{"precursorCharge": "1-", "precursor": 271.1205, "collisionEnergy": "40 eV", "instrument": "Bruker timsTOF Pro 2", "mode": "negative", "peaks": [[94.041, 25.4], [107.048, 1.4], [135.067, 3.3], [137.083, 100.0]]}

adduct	[M-H]-
candidate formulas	C14H16N4O2 (+1.7 ppm), C9H17ClN8 (+4.8 ppm), C13H21ClN2O2 (-5.1 ppm); 20 CHNOPSFCl formulas within 10 ppm
formula	C14H16N4O2
fragments	137.083 C6H9N4-, 135.067 C6H7N4-, 94.041 C4H4N3-
smiles	C(=O)(c1ccc(O)c(C)c1)N1CCC(c2nnc[nH]2)C1
